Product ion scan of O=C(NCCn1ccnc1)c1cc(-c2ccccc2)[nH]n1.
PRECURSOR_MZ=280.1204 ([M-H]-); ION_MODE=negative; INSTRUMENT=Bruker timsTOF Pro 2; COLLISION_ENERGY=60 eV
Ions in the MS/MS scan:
strong (>30%): 67.030
medium (5-30%): 168.055 143.059
weak (<5%): 65.014
